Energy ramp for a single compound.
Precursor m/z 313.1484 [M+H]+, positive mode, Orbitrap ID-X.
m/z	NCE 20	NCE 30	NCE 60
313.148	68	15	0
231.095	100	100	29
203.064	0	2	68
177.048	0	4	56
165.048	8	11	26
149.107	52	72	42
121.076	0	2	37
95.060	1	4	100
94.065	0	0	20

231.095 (C13H15N2S+) rules the low-energy spectrum, and 95.060 (C5H7N2+) rules the high-energy one.
FORMULA: C17H20N4S
SMILES: Cc1cccc2sc(N3CCCCC3c3cnn(C)c3)nc12
